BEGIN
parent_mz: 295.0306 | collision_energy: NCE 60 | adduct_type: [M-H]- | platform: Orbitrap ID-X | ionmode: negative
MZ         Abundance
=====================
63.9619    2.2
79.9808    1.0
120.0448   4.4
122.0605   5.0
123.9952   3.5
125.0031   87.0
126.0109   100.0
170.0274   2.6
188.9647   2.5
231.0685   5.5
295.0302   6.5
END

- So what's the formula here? C13H13ClN2O2S
- What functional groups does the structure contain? aniline nitrogen; sulfonamide; benzene ring; aryl chloride
- Suggested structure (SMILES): Cc1ccc(S(=O)(=O)Nc2ccc(Cl)cc2)cc1N
